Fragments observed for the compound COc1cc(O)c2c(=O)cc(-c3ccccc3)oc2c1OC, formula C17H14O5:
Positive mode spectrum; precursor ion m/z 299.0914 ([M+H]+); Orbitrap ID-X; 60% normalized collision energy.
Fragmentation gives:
+++ (over 30%):
255.066 [C15H11O4+], 283.061 [C16H11O5+]
++ (5 to 30%):
124.015, 136.015, 152.010, 226.063 [C14H10O3+], 238.063 [C15H10O3+], 241.050 [C14H9O4+], 254.058 [C15H10O4+], 267.066 [C16H11O4+], 281.046
